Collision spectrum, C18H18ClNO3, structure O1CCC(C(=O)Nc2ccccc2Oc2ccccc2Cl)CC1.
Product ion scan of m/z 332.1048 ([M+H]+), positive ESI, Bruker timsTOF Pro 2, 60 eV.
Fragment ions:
strong (>30%): 67.055 [C5H7+] 80.050 [C5H6N+] 93.058 [C6H7N+] 108.045 [C6H6NO+] 185.084 [C12H11NO+]
medium (5-30%): 65.039 [C5H5+] 85.065 [C5H9O+] 106.029 [C6H4NO+] 168.081 [C12H10N+] 183.070 [C12H9NO+] 184.075 [C12H10NO+] 211.063 [C13H9NO2+]
CCS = 176.6
